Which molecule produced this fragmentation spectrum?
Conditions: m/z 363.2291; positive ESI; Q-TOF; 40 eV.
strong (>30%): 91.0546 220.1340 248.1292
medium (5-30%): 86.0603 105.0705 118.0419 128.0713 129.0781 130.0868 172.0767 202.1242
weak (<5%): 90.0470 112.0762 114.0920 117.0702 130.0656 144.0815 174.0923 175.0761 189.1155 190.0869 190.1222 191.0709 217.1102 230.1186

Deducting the [M+H]+ adduct from the precursor gives 363.2291 - 1.0073 = 362.2218 Da.
Formula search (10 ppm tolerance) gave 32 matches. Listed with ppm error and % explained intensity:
C13H30N8O2S +1.6 ppm, 62%
C18H27FN6O -3.4 ppm, 59%
C20H30N2O4 +3.5 ppm, 97%
C13H27FN8O3 +7.8 ppm, 75%
C16H32FN4O2P -7.9 ppm, 61%
C20H30N2O4 explains the most fragment signal, so it is taken as the formula (+3.5 ppm, 7 rings plus double bonds).
Sub-formulas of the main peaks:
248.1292 C14H18NO3+, loss of C6H13NO
220.1340 C13H18NO2+, loss of C7H13NO2
202.1242 C13H16NO+, loss of C7H15NO3
130.0868 C6H12NO2+, loss of C14H19NO2
129.0781 C6H11NO2+, loss of C14H20NO2
128.0713 C6H10NO2+, loss of C14H21NO2
118.0419 C8H6O+, loss of C12H25N2O3
91.0546 C7H7+, loss of C13H24N2O4; benzyl/tropylium
86.0603 C4H8NO+, loss of C16H23NO3
Which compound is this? (4-{4-[(2,6-dimethylmorpholin-4-yl)methyl]benzoyl}-6-methylmorpholin-2-yl)methanol, C20H30N2O4, SMILES C1C(C)OC(C)CN1Cc1ccc(C(=O)N2CC(C)OC(CO)C2)cc1.
